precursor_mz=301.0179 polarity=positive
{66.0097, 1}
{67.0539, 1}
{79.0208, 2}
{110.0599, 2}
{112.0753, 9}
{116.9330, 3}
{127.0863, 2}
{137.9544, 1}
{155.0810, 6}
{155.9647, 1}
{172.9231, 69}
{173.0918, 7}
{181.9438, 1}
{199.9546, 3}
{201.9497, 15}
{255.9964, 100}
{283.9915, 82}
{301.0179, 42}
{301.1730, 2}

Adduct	[M+H]+
Formula	C11H13BrN2O3
Neutral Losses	H3N (ammonia) to 283.9915; CH3NO (formamide (or NH3 + CO)) to 255.9964
Smiles	NC(=O)C1CCN(C(=O)c2ccc(Br)o2)CC1
Name	1-(5-bromo-2-furoyl)-4-piperidinecarboxamide
Instrument	Orbitrap ID-X
Collision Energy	merged NCE 20/30/60
